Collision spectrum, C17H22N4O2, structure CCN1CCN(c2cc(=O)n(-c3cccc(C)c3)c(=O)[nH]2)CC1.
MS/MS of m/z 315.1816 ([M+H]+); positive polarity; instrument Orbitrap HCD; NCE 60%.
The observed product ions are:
strong (>30%): 44.049 70.065 72.080 111.055 134.060 137.071 139.123
medium (5-30%): 96.080
